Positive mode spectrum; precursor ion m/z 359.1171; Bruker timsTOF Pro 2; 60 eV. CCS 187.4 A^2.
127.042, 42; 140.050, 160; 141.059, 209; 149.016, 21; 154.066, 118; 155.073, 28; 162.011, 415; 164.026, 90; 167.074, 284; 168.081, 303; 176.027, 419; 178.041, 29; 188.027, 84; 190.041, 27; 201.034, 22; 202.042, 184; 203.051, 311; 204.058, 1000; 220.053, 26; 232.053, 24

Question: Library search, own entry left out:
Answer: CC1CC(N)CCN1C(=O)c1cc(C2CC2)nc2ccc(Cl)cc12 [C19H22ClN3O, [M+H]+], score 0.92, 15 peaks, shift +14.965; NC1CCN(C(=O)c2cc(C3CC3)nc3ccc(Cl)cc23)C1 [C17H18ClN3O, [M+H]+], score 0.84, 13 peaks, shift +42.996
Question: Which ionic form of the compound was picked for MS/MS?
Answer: [M+H]+
Question: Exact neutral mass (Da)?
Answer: 358.1084
Question: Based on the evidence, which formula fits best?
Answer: C19H19ClN2O3
Question: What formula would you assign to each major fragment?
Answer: 204.058 C12H11ClN+; 176.027 C10H7ClN+; 162.011 C9H5ClN+
Question: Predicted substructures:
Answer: carboxylic acid; amide; benzene ring; pyridine; piperidine; aryl chloride
Question: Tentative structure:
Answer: O=C(O)C1CCN(C(=O)c2cc(C3CC3)nc3ccc(Cl)cc23)CC1
